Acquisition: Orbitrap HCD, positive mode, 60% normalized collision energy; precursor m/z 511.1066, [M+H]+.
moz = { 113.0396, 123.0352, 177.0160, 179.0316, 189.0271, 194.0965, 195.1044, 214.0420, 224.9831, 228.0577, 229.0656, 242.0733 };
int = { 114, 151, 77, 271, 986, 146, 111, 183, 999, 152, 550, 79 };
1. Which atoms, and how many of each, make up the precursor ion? C24H23ClF3N2O3S+
2. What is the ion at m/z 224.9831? C7H4F3O3S+
3. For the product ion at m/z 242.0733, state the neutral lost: C9H10F3NO3S
4. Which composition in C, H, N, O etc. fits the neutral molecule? C24H22ClF3N2O3S
5. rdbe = 13
6. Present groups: aniline nitrogen, sulfonamide, benzene ring, trifluoromethyl, aryl chloride
7. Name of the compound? RTC-5
8. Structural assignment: O=S(=O)(NCCCN1c2ccccc2CCc2ccc(Cl)cc21)c1ccc(OC(F)(F)F)cc1
